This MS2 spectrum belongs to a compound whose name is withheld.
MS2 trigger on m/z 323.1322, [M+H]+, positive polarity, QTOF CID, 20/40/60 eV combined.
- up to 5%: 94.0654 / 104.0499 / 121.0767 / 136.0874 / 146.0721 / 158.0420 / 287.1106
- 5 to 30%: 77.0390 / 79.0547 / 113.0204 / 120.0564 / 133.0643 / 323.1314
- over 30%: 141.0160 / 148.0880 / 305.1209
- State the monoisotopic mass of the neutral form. 322.1241
- What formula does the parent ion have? C15H17F2N4O2+
- MS2 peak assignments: 305.1209 C15H15F2N4O+, 141.0160 C7H3F2O+, 113.0204 C6H3F2+, 79.0547 C6H7+, 77.0390 C6H5+
- The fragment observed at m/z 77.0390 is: C6H5+
- What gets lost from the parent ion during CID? H2O (water) to 305.1209
- Class-specific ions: 77.0390 = phenyl
- What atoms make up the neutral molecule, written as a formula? C15H16F2N4O2
- Hydrogen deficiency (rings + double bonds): 9
- Please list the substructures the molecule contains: amide, alcohol, benzene ring, aryl fluoride
- Structure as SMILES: O=C(NCC1CC(c2nnc[nH]2)CC1O)c1cc(F)ccc1F
